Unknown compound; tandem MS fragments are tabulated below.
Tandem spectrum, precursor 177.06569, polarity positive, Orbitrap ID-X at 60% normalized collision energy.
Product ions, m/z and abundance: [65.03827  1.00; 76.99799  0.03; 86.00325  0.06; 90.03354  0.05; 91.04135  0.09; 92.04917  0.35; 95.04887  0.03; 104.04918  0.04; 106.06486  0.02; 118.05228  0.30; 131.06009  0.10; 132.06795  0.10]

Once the [M+H]+ adduct is accounted for, M = 177.06569 - 1.0073 = 176.0584 Da.
5 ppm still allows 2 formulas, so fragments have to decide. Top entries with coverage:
C9H8N2O2 -0.9 ppm, 96%
C4H9ClN6 +3.9 ppm, 0%
m/z 118.05228 fits C7H6N2+ from C9H8N2O2 but has no sub-formula in C4H9ClN6.
Chosen: C9H8N2O2. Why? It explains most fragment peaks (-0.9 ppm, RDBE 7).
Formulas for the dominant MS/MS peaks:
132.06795 C8H8N2+, loss of CHO2
131.06009 C8H7N2+, loss of formic acid (or H2O + CO) (CH2O2)
118.05228 C7H6N2+, loss of C2H3O2
Fragmentation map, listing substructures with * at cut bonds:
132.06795 *c1c2ccccc2nn1C
131.06009 *c1c2ccccc2nn1C
118.05228 *c1c2ccccc2nn1*
The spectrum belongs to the C9H8N2O2 compound Cn1nc2ccccc2c1C(=O)O.
